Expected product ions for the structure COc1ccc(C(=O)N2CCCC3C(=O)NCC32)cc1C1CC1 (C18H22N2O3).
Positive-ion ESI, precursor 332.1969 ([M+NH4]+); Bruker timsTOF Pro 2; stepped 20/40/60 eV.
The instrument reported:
n | m/z (Th) | Abund | label
----- | ----- | ----- | -----
1 | 81.070 | 16 | C6H9+
2 | 91.054 | 12 | C7H7+
3 | 96.081 | 14 | C6H10N+
4 | 98.097 | 100 | C6H12N+
5 | 115.123 | 29 | 
6 | 117.070 | 24 | C9H9+
7 | 119.086 | 25 | C9H11+
8 | 125.108 | 17 | C7H13N2+
9 | 126.092 | 34 | C7H12NO+
10 | 128.062 | 16 | C10H8+
11 | 129.070 | 50 | C10H9+
12 | 141.103 | 63 | C7H13N2O+
13 | 146.097 | 100 | C10H12N+
14 | 164.107 | 54 | C10H14NO+
15 | 169.098 | 42 | C8H13N2O2+
16 | 174.092 | 77 | C11H12NO+
17 | 187.108 | 12 | 
18 | 314.187 | 95 | 
19 | 332.198 | 77 | 
CCS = 182.0
